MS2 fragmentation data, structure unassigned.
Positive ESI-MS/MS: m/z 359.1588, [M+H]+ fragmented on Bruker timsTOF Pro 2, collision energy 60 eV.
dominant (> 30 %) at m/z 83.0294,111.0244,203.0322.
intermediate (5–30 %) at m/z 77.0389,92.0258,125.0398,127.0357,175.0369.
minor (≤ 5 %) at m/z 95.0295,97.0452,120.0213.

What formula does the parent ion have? C17H22F3N2O3+. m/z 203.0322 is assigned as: C9H6F3O2+. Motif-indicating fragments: 77.0389 = phenyl. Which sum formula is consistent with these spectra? C17H21F3N2O3. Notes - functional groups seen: amide, benzene ring, piperidine, trifluoromethyl. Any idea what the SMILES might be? NC(=O)CCC1CCN(C(=O)c2ccc(OCC(F)(F)F)cc2)CC1. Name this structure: 3-{1-[4-(2,2,2-trifluoroethoxy)benzoyl]piperidin-4-yl}propanamide.
